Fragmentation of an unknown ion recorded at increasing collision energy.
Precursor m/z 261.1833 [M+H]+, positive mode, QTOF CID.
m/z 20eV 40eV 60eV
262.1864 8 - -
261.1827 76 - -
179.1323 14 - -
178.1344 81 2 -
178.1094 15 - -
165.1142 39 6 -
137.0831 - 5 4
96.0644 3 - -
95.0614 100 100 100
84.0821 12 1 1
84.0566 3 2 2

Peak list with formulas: 178.1344 C10H16N3+, 165.1142 C8H13N4+, 95.0614 C5H7N2+, 84.0821 C5H10N+
Candidate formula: C13H20N6
Structure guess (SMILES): Cc1nc(C2CCCCN2Cc2ccnn2C)n[nH]1
